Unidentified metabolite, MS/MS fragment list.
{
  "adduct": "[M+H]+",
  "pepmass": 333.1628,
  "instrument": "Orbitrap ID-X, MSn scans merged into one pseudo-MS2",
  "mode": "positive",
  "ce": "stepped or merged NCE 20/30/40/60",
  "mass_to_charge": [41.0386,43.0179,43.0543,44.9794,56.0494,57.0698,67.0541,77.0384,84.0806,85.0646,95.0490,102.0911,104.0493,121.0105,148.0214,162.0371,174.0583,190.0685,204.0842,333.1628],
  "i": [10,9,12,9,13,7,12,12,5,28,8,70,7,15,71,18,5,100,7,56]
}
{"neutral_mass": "332.1558", "diagnostic_ions": "77.0384 = phenyl", "formula": "C18H24N2O2S", "rdbe": "8", "smiles": "C(NC(=O)CSc1cn(CCC)c2ccccc12)C1CCCO1"}
